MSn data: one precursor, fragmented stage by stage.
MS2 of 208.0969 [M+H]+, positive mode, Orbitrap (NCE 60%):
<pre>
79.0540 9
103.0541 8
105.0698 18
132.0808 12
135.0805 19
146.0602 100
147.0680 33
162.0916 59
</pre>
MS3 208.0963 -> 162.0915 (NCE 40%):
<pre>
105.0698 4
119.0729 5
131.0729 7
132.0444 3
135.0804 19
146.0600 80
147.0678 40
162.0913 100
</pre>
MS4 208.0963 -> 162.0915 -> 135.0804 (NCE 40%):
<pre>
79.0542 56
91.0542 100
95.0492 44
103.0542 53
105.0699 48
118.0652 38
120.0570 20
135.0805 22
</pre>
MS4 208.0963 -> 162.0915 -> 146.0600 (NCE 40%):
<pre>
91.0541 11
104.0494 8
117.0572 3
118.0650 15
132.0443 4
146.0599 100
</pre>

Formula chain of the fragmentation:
C11H14NO3+ -(CH2O2)-> C10H12NO+ -(CHN)-> C9H11O+
C11H14NO3+ -(CH2O2)-> C10H12NO+ -(CH4)-> C9H8NO+
1. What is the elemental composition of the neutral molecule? C11H13NO3
2. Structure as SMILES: COc1cccc2c1CCNC2C(=O)O
